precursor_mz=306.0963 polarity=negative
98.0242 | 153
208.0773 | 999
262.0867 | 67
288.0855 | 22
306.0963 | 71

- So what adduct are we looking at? [M-H]-
- What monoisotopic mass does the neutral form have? 307.1042
- Write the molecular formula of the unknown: C16H18FNO2S
- Propose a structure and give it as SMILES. CC(O)(CNC(=O)Cc1ccc(F)cc1)Cc1ccsc1
- MS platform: Orbitrap ID-X
- Which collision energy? NCE 20
